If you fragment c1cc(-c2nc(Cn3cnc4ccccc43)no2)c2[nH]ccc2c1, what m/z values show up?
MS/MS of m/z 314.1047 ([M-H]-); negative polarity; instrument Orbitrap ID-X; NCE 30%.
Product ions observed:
Medium (5 to 30%) at m/z 184.0508,140.0376.
Strong (over 30%) at m/z 314.1043,271.0979,183.0430,157.0400,141.0453,117.0453.
